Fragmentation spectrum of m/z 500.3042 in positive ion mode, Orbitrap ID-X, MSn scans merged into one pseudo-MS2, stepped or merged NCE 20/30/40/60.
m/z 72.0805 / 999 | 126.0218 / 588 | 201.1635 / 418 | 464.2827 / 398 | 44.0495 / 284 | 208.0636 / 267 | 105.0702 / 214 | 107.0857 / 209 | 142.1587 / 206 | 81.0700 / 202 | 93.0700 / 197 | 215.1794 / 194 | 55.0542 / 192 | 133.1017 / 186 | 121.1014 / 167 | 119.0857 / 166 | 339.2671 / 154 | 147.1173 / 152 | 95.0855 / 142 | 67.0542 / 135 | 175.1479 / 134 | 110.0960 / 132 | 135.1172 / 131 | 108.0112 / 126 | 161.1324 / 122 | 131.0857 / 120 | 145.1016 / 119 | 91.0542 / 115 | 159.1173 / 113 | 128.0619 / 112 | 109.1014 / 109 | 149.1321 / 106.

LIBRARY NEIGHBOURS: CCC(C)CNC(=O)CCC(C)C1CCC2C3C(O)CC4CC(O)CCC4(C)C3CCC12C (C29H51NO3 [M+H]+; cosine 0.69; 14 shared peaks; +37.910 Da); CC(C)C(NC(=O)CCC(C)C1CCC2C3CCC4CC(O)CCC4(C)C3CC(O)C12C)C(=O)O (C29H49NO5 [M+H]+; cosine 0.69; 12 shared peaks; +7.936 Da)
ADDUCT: [M+H]+
CANDIDATE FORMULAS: C26H45NO6S (+0.3 ppm), C28H42N3O3P (+1.1 ppm), C27H38FN5O3 (+2.1 ppm); 51 CHNOPSFCl formulas within 5 ppm
FORMULA: C26H45NO6S
PRECURSOR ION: C26H46NO6S+
CLASS: Lipids and lipid-like molecules > Steroids and steroid derivatives > Bile acids, alcohols and derivatives
NP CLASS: Terpenoids > Steroids
SMILES: CC(CCC(=O)NCCS(=O)(=O)O)C1CCC2C3C(O)CC4CC(O)CCC4(C)C3CCC12C
MAIN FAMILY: Hominidae
